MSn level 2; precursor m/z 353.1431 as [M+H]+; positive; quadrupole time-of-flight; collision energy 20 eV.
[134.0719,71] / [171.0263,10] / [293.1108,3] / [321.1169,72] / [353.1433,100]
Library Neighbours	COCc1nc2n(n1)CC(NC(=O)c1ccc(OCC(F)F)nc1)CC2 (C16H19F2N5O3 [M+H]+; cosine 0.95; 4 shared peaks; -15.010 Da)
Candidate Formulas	C16H18F2N4O3 (+3.2 ppm), C18H24O5S (+3.9 ppm), C12H24ClF3N2O4 (-5.2 ppm), C9H15F3N10O2 (+7.6 ppm), C16H21ClF4N2 (+8.2 ppm); 76 CHNOPSFCl formulas within 10 ppm
Formula	C16H18F2N4O3
Fragments	321.1169 C15H15F2N4O2+, 171.0263 C8H5F2O2+
Groups	amide; methoxy; benzene ring
Smiles	COCc1nc2n(n1)CC(NC(=O)c1ccc(OC(F)F)cc1)CC2
Name	4-(difluoromethoxy)-N-[2-(methoxymethyl)-5H,6H,7H,8H-[1,2,4]triazolo[1,5-a]pyridin-6-yl]benzamide
